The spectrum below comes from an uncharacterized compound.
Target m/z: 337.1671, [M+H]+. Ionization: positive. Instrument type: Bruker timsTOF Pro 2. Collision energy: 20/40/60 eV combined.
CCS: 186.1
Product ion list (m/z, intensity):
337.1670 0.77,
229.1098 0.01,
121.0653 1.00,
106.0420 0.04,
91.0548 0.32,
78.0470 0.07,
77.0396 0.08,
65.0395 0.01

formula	C19H20N4O2
smiles	COc1cccc(CNc2ccc(-c3nc(C)c(C)c(=O)[nH]3)cn2)c1
